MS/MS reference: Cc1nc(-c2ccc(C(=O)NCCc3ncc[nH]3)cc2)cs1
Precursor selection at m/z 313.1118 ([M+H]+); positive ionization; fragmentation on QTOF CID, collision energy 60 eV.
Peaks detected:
idx | m/z | Rel. Int. | ion
1 | 89.039 | 0.56 | C7H5+
2 | 95.061 | 0.20 | C5H7N2+
3 | 103.055 | 0.02 | 
4 | 130.065 | 0.07 | C9H8N+
5 | 133.011 | 0.40 | 
6 | 140.050 | 0.02 | 
7 | 141.057 | 0.03 | 
8 | 147.027 | 0.04 | 
9 | 159.014 | 0.12 | C9H5NS+
10 | 173.030 | 0.14 | C10H7NS+
11 | 174.037 | 1.00 | C10H8NS+
12 | 202.033 | 0.07 | C11H8NOS+
CCS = 183.2
